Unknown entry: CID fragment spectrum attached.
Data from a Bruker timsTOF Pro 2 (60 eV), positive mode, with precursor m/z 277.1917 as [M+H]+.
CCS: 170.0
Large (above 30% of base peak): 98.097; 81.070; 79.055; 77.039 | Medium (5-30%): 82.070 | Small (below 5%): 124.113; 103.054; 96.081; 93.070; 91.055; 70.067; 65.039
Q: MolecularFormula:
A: C16H24N2O2
Q: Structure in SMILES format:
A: CC(=O)NC1CCC(NCCOc2ccccc2)CC1
